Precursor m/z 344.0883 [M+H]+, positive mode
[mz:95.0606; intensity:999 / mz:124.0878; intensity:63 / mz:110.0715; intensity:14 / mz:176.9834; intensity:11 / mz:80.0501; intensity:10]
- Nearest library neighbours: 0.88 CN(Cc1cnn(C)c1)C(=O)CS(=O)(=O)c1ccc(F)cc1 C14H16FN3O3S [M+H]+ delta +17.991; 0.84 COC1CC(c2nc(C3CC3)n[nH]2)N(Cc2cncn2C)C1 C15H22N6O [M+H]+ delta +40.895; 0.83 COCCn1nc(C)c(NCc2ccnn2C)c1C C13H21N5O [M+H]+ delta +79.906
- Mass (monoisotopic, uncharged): 343.0802
- What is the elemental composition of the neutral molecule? C14H15F2N3O3S
- PRECURSOR_FORMULA: C14H16F2N3O3S+
- What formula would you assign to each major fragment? 95.0606 C5H7N2+
- Present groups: amide, sulfone, benzene ring, pyrazole, aryl fluoride
- Tentative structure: C(c1cnn(C)c1)N(C)C(=O)CS(=O)(=O)c1ccc(F)c(F)c1
- Instrument: Bruker timsTOF Pro 2
- Which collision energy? 40 eV
- Collision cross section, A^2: 173.6
